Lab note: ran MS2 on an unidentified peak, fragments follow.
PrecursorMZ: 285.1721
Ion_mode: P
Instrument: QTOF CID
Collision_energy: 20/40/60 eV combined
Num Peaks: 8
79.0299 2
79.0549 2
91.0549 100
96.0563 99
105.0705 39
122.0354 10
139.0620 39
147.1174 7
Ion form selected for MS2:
[M+H]+
Interpret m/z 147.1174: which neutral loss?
C5H6N4O
Class-specific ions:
91.0549 = benzyl/tropylium
Identify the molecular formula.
C16H20N4O
RDBE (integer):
9
In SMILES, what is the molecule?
CC(C)CC(NC(=O)Nc1cccnn1)c1ccccc1
Structure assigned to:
1-(3-methyl-1-phenylbutyl)-3-(pyridazin-3-yl)urea
